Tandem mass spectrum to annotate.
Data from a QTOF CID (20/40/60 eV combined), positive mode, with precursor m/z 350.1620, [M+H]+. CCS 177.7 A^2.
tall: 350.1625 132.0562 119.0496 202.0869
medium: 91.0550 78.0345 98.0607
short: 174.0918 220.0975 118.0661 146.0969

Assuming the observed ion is [M+H]+, M is 350.1620 - 1.0073 = 349.1547 Da.
Even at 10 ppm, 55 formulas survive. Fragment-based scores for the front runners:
C14H22F3N5S -0.2 ppm, 100%
C16H20FN5O3 -0.8 ppm, 100%
C19H19N5O2 +2.4 ppm, 100%
C14H20ClN9 +4.9 ppm, 100%
C18H23NO6 +6.3 ppm, 100%
The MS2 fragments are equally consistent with C19H19N5O2 and with C14H20ClN9; C19H19N5O2 is the formula (+2.4 ppm, RDBE 13).
Product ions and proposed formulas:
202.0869 C12H12NO2+, loss of C7H8N4
174.0918 C11H12NO+, loss of C8H8N4O
132.0562 C7H6N3+, loss of C12H14N2O2
119.0496 C8H7O+, loss of C11H13N5O
98.0607 C5H8NO+, loss of C14H12N4O
91.0550 C7H7+, loss of C12H13N5O2; benzyl/tropylium
78.0345 C5H4N+, loss of C14H16N4O2
Record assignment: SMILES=O=C(NCc1nnc2ccccn12)c1cccc(CN2CCCC2=O)c1; formula=C19H19N5O2
